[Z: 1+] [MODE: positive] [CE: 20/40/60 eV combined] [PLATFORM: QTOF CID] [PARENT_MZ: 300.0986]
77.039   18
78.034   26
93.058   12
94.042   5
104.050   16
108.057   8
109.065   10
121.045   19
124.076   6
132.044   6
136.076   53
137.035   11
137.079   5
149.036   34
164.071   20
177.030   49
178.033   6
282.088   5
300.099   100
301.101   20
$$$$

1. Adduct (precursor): [M+H]+
2. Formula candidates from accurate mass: C15H13N3O4 (+2.4 ppm), C14H18ClNO4 (-3.7 ppm), C10H19FNO6P (-6.9 ppm); 39 CHNOPSFCl formulas within 10 ppm
3. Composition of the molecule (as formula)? C15H13N3O4
4. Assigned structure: O=C(Cn1c(=O)oc2cccnc21)Nc1cccc(OC)c1
